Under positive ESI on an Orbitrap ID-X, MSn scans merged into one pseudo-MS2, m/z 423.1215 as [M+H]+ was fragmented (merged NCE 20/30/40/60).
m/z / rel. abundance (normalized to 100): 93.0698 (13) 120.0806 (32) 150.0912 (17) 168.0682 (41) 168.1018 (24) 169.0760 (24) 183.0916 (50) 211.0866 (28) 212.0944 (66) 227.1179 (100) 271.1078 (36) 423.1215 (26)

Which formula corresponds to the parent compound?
C22H19ClN4O3
Structure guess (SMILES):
COc1c(C)cnc(Cn2cccc(-c3nc(-c4ccccc4Cl)no3)c2=O)c1C
